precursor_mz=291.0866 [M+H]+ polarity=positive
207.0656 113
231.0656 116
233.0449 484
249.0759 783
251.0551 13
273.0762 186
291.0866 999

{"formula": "C15H14O6", "fragments": "273.0762 C15H13O5+; 249.0759 C13H13O5+; 233.0449 C12H9O5+", "neutral_losses": "H2O (water) to 273.0762", "groups": "ketone, phenol, alcohol, methoxy, benzene ring", "smiles": "COc1cc(O)cc2cc3c(c(O)c12)C(=O)CC(C)(O)O3", "name": "O8-Demethylfonsecin B", "instrument": "Orbitrap ID-X", "collision_energy": "NCE 20"}
